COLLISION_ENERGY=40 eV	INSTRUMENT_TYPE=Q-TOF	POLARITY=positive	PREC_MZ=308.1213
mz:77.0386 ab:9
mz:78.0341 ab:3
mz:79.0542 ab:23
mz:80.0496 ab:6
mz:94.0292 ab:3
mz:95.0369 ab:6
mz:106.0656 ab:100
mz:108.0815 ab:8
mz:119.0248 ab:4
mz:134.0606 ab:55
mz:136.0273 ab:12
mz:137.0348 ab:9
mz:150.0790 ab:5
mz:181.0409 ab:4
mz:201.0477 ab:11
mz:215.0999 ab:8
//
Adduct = [M+H]+
Precursor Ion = C15H16F2N3O2+
Formula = C15H15F2N3O2
Name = 1-cyclopropyl-N-[2-(2,2-difluoroethoxy)pyridin-3-yl]-1H-pyrrole-2-carboxamide
Smiles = n1cccc(NC(=O)c2cccn2C2CC2)c1OCC(F)F
